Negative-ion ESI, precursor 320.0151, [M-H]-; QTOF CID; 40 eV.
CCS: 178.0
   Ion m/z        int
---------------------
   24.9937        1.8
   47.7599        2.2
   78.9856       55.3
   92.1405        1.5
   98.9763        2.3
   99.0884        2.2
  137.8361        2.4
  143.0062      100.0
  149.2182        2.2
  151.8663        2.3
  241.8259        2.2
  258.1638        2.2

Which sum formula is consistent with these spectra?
C12H13ClFNO4S
What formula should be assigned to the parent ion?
C12H12ClFNO4S-
RDB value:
6
Propose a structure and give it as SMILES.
O=C(Cc1ccc(Cl)c(F)c1)NC1CS(=O)(=O)CC1O
Proper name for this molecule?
2-(4-chloro-3-fluorophenyl)-N-[(3S,4S)-4-hydroxy-1,1-dioxo-1lambda6-thiolan-3-yl]acetamide
